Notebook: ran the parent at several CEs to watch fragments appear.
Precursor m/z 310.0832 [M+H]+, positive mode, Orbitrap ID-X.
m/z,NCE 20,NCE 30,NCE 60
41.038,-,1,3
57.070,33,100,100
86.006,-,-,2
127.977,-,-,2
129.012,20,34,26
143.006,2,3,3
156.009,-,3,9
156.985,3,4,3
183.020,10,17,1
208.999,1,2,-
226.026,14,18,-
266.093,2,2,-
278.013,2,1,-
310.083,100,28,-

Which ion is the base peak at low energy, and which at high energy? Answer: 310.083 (C11H15F3N3O2S+) and 57.070 (C4H9+), respectively.
Question: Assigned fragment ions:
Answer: 226.026 C6H7F3N3OS+; 183.020 C5H6F3N2S+; 129.012 C4H5N2OS+; 57.070 C4H9+
Question: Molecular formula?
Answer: C11H14F3N3O2S
Question: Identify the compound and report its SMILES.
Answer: CC(C)(C)C(=O)NC1(C(F)(F)F)N=C2SCCN2C1=O
